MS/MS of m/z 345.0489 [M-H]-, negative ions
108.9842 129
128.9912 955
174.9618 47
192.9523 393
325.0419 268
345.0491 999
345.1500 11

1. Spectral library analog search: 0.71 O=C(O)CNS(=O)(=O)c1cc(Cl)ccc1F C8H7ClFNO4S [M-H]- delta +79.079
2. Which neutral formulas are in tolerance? C9H11ClF4N6O2 (-1.8 ppm), C14H16ClFN2O3S (+2.2 ppm), C12H12F6N2OS (-3.7 ppm), C19H10N2O5 (-8.1 ppm); 125 CHNOPSFCl formulas within 10 ppm
3. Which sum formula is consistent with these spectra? C14H16ClFN2O3S
4. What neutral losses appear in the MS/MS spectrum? FH (hydrogen fluoride) to 325.0419
5. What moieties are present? tertiary amine, sulfonamide, benzene ring, furan, aryl fluoride, aryl chloride
6. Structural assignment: CN(C)C(CNS(=O)(=O)c1ccc(Cl)cc1F)c1ccco1
7. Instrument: Bruker timsTOF Pro 2
8. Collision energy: 20/40/60 eV combined
9. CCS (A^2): 176.1
